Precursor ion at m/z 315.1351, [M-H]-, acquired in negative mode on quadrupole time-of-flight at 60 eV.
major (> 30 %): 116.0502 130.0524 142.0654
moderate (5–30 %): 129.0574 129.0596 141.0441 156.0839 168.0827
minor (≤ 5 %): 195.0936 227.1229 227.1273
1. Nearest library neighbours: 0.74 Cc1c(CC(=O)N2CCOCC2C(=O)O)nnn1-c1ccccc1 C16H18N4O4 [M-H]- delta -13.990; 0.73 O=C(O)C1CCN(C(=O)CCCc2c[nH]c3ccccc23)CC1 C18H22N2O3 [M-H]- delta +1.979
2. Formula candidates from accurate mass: C17H20N2O4 (+0.2 ppm), C9H22ClFN6O3 (-0.7 ppm), C9H24N4O6S (+2.3 ppm), C12H23F3N2O2S (-2.7 ppm), C15H19F3N2O2 (+8.0 ppm); 47 CHNOPSFCl formulas within 10 ppm
3. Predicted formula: C17H20N2O4
4. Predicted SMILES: O=C(O)C1CN(C(=O)CCCc2c[nH]c3ccccc23)CCO1
